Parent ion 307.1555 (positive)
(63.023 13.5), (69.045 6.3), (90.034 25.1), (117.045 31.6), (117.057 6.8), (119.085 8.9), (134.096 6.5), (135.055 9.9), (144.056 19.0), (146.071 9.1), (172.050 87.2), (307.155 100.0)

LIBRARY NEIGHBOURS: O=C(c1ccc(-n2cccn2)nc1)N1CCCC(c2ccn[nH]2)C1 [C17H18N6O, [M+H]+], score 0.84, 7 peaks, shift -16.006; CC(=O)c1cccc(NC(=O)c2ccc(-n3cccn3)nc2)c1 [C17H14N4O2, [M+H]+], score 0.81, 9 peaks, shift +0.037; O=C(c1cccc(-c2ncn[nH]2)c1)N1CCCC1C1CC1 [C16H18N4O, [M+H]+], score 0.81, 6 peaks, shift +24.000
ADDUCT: [M+H]+
FORMULA: C18H18N4O
GROUPS: amide, benzene ring, pyridine, pyrazole
SMILES: Cc1cc(C)c(NC(=O)c2ccc(-n3cccn3)nc2)c(C)c1
INSTRUMENT: Orbitrap ID-X, MSn scans merged into one pseudo-MS2
COLLISION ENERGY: merged NCE 20/40/45/60
